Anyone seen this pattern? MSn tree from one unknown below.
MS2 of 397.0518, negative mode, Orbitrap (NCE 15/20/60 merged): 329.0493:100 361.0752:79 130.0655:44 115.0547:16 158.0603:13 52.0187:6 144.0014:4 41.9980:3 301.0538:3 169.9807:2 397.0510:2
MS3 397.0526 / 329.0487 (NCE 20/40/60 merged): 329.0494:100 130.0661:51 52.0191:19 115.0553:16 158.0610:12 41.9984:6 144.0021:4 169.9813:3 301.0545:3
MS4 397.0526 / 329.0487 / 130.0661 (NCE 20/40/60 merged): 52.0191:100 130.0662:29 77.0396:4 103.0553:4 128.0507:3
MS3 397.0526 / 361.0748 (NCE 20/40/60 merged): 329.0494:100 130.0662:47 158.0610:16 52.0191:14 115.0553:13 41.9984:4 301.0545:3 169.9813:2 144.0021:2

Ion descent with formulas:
C18H16Cl2FN2O3-, minus CH5ClO gives C17H11ClFN2O2-, minus C8H3ClFNO2 gives C9H8N-
C18H16Cl2FN2O3-, minus ClH gives C18H15ClFN2O3-
{"adduct": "[M+Cl]-", "formula": "C18H16ClFN2O3", "smiles": "COC(=O)N1CCc2ccccc2C1C(=O)Nc1ccc(F)c(Cl)c1"}
